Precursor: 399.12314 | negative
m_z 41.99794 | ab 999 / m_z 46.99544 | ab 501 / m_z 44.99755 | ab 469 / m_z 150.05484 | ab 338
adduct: [M+HCOO]-
neutral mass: 354.1249
formula: C16H22N2O5S
fragments: 46.99544 CH3S-; 44.99755 CHO2-; 41.99794 CNO-
groups: ester; amide; methoxy; thioether; benzene ring
smiles: COC(=O)C(CCSC)NC(=O)CNC(=O)c1ccc(OC)cc1
instrument: Orbitrap ID-X
collision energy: NCE 60
